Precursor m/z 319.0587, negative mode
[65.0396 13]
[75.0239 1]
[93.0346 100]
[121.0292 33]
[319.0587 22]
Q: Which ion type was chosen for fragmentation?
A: [M+Cl]-
Q: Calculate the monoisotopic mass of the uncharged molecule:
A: 284.0896
Q: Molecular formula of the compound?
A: C13H16O7
Q: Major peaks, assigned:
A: 121.0292 C7H5O2-; 93.0346 C6H5O-; 65.0396 C5H5-
Q: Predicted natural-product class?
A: Shikimates and Phenylpropanoids > Phenolic acids (C6-C1) > Simple phenolic acids
Q: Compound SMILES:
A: O=Cc1ccccc1OC1OC(CO)C(O)C(O)C1O
Q: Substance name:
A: Helicin
Q: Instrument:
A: Orbitrap ID-X, MSn scans merged into one pseudo-MS2
Q: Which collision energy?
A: merged NCE 15/20/40/60
